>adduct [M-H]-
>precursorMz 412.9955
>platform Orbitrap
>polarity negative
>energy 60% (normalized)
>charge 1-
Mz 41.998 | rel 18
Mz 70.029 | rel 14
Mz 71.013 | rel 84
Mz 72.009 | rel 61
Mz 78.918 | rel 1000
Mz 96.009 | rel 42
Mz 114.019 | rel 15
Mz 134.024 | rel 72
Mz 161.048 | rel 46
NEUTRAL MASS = 414.0027
PRECURSOR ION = C16H12BrF2N2O4-
FRAGMENTS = 134.024 C7H4NO2-; 78.918 Br-; 71.013 C3H3O2-
DIAGNOSTIC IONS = 78.918 = bromide
FORMULA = C16H13BrF2N2O4
RDBE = 10
GROUPS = carboxylic acid; amide; primary amine; benzene ring; aryl fluoride; aryl bromide
SMILES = c1cc(Oc2cc(F)c(F)cc2Br)ccc1NC(=O)CC(N)C(=O)O
